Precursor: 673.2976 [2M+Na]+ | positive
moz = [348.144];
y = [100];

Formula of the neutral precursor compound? C17H19N5O2. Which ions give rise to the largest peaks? 348.144 C17H19N5NaO2+. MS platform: Bruker timsTOF Pro 2. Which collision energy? stepped 20/40/60 eV. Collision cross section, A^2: 250.3.
